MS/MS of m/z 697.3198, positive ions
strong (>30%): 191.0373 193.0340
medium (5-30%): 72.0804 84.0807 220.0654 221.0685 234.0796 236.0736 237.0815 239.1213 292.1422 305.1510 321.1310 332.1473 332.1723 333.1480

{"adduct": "[2M+Na]+", "formula": "C17H19N7O", "precursor_ion": "C34H38N14NaO2+", "groups": "amide; benzene ring; piperidine; pyrazole", "smiles": "O=C(c1ccc(-n2cnnn2)cc1)N1CCCCC1Cn1cccn1", "instrument": "Bruker timsTOF Pro 2", "collision_energy": "60 eV", "ccs": "262.9"}
